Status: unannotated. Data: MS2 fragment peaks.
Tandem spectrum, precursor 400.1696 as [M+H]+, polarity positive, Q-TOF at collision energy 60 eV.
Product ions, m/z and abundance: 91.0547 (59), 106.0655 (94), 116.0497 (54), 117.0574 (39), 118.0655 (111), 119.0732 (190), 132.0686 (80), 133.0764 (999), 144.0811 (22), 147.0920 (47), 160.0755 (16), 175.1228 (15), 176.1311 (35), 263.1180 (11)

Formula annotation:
C21H25N3O3S
Suggested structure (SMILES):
CCCN1Cc2cccc(NS(=O)(=O)c3ccc4c(c3)C(C)(C)C(=O)N4)c2C1
